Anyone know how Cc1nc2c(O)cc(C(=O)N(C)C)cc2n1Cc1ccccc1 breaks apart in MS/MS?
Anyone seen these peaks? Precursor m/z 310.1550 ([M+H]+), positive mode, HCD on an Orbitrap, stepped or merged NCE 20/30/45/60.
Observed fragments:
65.0382:3 72.0439:29[C3H6NO+] 91.0538:100[C7H7+] 175.0500:6[C9H7N2O2+] 189.0655:2[C10H9N2O2+] 232.1079:7[C12H14N3O2+] 265.0974:4[C16H13N2O2+] 310.1552:48[C18H20N3O2+]
